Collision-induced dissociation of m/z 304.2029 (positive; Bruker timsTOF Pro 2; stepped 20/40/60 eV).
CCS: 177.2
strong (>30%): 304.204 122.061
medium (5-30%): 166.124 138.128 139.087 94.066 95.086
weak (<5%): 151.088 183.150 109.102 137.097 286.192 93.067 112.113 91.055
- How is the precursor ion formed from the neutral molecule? [M+H]+
- Mass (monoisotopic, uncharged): 303.1947
- Which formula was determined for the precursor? C17H26N3O2+
- Can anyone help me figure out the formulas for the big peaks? 166.124 C10H16NO+; 138.128 C9H16N+; 122.061 C7H8NO+
- Give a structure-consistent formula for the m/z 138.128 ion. C9H16N+
- Anyone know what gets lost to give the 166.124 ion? C7H10N2O
- Best-fit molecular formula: C17H25N3O2
- Total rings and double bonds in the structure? 7
- Which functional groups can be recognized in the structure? amide, secondary amine, pyridine, pyrrolidine
- Common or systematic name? N-[(5-methyl-2-oxo-1,2-dihydropyridin-3-yl)methyl]-2-azaspiro[4.5]decane-4-carboxamide
- Give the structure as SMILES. [nH]1cc(C)cc(CNC(=O)C2CNCC23CCCCC3)c1=O
